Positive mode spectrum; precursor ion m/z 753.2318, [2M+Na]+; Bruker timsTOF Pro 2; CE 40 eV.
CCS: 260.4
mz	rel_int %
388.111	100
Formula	C17H20FN3O3S
